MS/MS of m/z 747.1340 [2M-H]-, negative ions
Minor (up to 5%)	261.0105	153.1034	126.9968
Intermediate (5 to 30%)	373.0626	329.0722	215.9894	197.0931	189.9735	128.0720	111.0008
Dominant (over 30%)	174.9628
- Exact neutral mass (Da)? 374.0703
- What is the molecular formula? C15H19ClN2O5S
- Name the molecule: 2-[2-(4-chlorobenzenesulfonamido)propanamido]hex-5-enoic acid
- Putative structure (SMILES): C=CCCC(NC(=O)C(C)NS(=O)(=O)c1ccc(Cl)cc1)C(=O)O
- Instrument: Bruker timsTOF Pro 2
- Collision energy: 60 eV
- Collision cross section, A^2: 251.2
